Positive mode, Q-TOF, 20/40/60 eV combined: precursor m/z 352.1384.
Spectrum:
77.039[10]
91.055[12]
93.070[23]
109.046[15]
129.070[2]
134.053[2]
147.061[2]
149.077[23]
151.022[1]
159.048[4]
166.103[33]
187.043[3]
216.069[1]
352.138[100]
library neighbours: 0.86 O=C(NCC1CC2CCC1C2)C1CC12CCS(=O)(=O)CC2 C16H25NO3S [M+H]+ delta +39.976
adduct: [M+H]+
candidate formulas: C15H23F2NO4S (-1.3 ppm), C18H22FNO3S (+1.9 ppm), C11H25ClF2N3O3P (+6.0 ppm), C12H22ClF4N3O2 (-7.2 ppm), C11H23F2NO9 (-8.4 ppm); 66 CHNOPSFCl formulas within 10 ppm
formula: C18H22FNO3S
smiles: c1(CC2CN(C(=O)C3CC34CCS(=O)(=O)CC4)C2)ccccc1F
